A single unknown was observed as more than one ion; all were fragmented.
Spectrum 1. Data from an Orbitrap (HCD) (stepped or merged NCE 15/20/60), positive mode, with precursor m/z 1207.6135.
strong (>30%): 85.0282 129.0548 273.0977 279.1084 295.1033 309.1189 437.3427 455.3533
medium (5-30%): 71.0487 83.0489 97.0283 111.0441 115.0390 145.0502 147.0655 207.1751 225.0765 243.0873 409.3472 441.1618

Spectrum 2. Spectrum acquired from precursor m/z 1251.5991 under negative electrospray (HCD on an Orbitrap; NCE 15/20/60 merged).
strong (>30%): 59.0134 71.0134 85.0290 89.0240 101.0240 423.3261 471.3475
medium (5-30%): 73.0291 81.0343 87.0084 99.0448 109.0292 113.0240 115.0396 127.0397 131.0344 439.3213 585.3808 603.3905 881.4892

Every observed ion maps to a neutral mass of 1206.6062 from 1207.6135 as [M+H]+; 1206.6009 from 1251.5991 as [M+HCOO]-.
{"formula": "C58H94O26", "fragments": "from the [M+H]+ precursor, 309.1189 C12H21O9+; 295.1033 C11H19O9+; 279.1084 C11H19O8+; 129.0548 C6H9O3+; 85.0282 C4H5O2+", "smiles": "CC1OC(OC2C(OC3CCC4(C)C(CCC5(C)C4CC=C4C6CC(C)(C)CCC6(C(=O)OC6OC(CO)C(OC7OC(CO)C(O)C(O)C7O)C(O)C6O)CCC45C)C3(C)CO)OCC(O)C2OC2OCC(O)C(O)C2O)C(O)C(O)C1O", "name": "Fulvotomentoside A"}
